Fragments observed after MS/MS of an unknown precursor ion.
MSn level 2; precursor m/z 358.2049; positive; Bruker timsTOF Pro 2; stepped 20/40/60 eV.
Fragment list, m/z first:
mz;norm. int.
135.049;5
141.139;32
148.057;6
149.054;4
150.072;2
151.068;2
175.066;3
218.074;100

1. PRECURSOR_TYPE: [M+H]+
2. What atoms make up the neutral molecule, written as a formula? C19H24FN5O
3. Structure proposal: Cc1cc(NC(=O)N2CCN(CC3CC3)CC2)nn1-c1cccc(F)c1
